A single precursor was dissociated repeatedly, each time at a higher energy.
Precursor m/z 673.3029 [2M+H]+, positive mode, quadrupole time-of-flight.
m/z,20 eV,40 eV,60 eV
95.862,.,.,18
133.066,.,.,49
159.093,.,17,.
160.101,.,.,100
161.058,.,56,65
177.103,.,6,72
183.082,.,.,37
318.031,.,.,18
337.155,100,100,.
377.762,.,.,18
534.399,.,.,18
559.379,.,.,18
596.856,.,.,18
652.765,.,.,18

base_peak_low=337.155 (C20H21N2O3+); base_peak_high=160.101 (C10H12N2+)
{"fragments": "337.155 C20H21N2O3+, 177.103 C10H13N2O+, 161.058 C10H9O2+, 160.101 C10H12N2+, 159.093 C10H11N2+, 133.066 C9H9O+", "formula": "C20H20N2O3", "smiles": "c1cccc2c1N(C)C(=O)CCN2C(=O)c1ccccc1OC1CC1"}
